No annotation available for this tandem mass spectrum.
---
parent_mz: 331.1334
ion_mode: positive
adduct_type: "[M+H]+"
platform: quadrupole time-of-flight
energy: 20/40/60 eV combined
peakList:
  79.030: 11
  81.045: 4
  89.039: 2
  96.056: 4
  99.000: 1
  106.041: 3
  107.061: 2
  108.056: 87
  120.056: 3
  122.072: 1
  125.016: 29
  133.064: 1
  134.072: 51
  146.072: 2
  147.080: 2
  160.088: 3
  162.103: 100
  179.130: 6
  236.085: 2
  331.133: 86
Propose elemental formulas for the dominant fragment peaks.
162.103 C9H12N3+, 134.072 C7H8N3+, 108.056 C5H6N3+
Any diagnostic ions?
125.016 = chlorobenzyl
Top-ranked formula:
C17H19ClN4O
Rings/DBs:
10
Structure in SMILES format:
O=C(Cc1ccc(Cl)cc1)NC1CCN(c2ncccn2)CC1
